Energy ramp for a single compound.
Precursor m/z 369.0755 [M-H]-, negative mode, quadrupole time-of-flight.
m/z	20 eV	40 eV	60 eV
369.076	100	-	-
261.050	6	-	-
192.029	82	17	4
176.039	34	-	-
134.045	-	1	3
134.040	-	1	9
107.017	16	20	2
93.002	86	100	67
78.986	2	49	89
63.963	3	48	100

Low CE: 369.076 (C16H18FN2O3S2-) most intense. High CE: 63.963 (O2S-) most intense.
{"fragments": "192.029 C10H7FNS-; 176.039 C6H10NO3S-; 107.017 C3H7O2S-; 93.002 C2H5O2S-; 78.986 CH3O2S-; 63.963 O2S-", "formula": "C16H19FN2O3S2", "smiles": "CCS(=O)(=O)CC(C)NC(=O)c1cnc(Cc2ccc(F)cc2)s1"}
